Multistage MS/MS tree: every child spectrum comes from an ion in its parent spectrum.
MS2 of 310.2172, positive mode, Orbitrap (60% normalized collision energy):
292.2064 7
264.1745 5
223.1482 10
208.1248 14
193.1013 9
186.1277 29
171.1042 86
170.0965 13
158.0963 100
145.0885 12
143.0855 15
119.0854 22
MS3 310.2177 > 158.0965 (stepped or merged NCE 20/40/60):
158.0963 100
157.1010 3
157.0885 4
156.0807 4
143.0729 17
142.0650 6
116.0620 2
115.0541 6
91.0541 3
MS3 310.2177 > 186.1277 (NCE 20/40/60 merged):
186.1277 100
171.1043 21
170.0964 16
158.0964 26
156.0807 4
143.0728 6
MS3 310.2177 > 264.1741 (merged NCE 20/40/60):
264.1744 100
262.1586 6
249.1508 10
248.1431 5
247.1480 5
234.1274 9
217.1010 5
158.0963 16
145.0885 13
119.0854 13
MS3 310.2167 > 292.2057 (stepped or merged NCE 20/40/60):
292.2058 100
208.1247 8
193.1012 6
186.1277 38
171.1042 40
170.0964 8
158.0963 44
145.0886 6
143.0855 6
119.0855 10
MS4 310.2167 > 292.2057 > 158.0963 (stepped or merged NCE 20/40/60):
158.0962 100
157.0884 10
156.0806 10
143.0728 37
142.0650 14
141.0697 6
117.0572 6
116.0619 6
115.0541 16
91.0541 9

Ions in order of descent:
C21H28NO+ -(C10H16O)-> C11H12N+
C21H28NO+ -(C8H12O)-> C13H16N+
C21H28NO+ -(C2H6O)-> C19H22N+
C21H28NO+ -(H2O)-> C21H26N+ -(C10H14)-> C11H12N+
Q: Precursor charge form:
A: [M+H]+
Q: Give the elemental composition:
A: C21H27NO
Q: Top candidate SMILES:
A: Cc1cc(C)cc(C(O)(c2cc(C)cc(C)c2)C2CCCN2)c1
